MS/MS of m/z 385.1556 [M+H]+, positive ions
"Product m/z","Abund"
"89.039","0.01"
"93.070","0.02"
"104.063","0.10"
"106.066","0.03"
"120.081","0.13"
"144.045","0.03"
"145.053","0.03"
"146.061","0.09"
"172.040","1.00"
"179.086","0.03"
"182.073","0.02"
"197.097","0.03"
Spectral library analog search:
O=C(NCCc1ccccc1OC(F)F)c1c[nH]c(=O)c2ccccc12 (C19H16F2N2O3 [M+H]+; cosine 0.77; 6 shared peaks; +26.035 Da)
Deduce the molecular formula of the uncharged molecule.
C24H20N2O3
Structure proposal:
O=C(NCc1ccc(COc2ccccc2)cc1)c1c[nH]c(=O)c2ccccc12
Identity:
1-oxo-N-{[4-(phenoxymethyl)phenyl]methyl}-1,2-dihydroisoquinoline-4-carboxamide
Instrument:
Bruker timsTOF Pro 2
CE:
40 eV
CCS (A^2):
179.1
